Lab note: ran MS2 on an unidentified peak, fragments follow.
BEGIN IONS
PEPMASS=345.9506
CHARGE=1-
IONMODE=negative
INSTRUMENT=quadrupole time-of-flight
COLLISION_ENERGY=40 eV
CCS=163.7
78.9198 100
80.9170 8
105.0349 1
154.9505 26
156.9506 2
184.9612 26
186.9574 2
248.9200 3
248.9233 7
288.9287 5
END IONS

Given [M-H]-, one obtains M = 345.9506 + 1.0073 = 346.9579 Da.
The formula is C10H10BrN3O4S (+1.0 ppm, RDBE 7).
Fragment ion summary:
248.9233 C7H6BrO3S-, loss of C3H3N3O
184.9612 C7H6BrO-, loss of C3H3N3O3S
154.9505 C6H4Br-, loss of C4H5N3O4S
78.9198 Br-, loss of C10H9N3O4S; bromide
Here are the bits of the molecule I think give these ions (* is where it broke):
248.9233 *S(=O)(=O)c1cc(Br)ccc1OC
184.9612 *c1cc(Br)ccc1OC
154.9505 *c1ccc(Br)cc1*
Name: 5-bromo-2-methoxy-N-(5-methyl-1,2,4-oxadiazol-3-yl)benzene-1-sulfonamide; Formula: C10H10BrN3O4S; SMILES: COc1ccc(Br)cc1S(=O)(=O)Nc1noc(C)n1
